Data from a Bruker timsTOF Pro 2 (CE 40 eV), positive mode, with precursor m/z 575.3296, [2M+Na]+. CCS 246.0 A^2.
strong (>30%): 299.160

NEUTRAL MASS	276.1699
FORMULA	C13H20N6O
FRAGMENTS	299.160 C13H20N6NaO+
RDBE	7
